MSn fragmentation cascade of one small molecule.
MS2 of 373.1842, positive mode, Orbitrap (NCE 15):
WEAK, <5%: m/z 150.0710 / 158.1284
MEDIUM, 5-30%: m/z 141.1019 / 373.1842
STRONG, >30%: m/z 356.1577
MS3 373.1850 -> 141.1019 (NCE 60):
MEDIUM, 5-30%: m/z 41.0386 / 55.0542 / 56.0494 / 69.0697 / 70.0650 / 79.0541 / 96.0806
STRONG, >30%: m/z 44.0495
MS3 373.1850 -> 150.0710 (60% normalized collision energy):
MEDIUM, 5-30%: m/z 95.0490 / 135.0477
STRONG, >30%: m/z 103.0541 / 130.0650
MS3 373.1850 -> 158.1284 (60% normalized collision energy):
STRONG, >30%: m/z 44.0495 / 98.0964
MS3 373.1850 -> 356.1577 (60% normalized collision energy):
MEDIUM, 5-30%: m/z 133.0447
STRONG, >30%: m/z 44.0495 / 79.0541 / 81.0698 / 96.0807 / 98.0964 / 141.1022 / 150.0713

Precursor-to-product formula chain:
C17H24F3N4O2+ -(C10H11F3N2O)-> C7H13N2O+
C17H24F3N4O2+ -(C8H15F2N3O2)-> C9H9FN+
C17H24F3N4O2+ -(C10H8F3NO)-> C7H16N3O+
C17H24F3N4O2+ -(H3N)-> C17H21F3N3O2+
Which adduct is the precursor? [M+H]+
Write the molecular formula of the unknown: C17H23F3N4O2
Structure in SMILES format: NC(=O)NCC1CCCN(C(=O)NCCc2ccccc2C(F)(F)F)C1
